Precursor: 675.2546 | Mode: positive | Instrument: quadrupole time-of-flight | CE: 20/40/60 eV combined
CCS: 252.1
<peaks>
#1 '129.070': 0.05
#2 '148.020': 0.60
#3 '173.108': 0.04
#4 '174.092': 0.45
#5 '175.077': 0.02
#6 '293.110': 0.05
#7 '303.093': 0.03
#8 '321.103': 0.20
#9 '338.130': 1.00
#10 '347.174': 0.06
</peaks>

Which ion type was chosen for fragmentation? [2M+H]+. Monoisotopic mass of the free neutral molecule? 337.1227. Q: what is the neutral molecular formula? C19H16FN3O2. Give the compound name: rac-5-cyano-2-fluoro-N-[(2R,3S)-6-oxo-2-phenylpiperidin-3-yl]benzamide. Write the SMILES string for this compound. c1cccc(C2NC(=O)CCC2NC(=O)c2cc(C#N)ccc2F)c1.
